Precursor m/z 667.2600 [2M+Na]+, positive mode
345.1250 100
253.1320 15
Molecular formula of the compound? C16H22N2O3S. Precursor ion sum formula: C32H44N4NaO6S2+. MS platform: Bruker timsTOF Pro 2. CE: 60 eV. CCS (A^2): 250.2.
